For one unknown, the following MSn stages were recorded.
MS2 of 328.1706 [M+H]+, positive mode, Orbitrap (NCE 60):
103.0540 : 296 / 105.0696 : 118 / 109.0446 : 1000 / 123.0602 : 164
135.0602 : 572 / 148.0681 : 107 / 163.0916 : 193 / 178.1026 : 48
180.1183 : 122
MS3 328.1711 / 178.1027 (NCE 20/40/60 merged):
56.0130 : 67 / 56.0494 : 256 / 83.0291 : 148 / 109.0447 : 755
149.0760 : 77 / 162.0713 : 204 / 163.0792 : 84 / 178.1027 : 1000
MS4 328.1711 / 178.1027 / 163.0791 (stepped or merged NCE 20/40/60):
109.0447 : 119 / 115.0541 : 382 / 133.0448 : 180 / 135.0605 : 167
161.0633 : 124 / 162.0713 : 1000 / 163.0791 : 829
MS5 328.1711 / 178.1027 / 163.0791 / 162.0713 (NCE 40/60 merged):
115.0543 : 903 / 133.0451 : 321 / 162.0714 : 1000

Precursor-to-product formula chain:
C20H23FNO2+, minus C9H10O2 gives C11H13FN+, minus CH3 gives C10H10FN+, minus H gives C10H9FN+
- Proposed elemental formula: C20H22FNO2
- Putative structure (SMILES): O=C(C(O)Cc1ccccc1)N1CCC(c2ccc(F)cc2)CC1
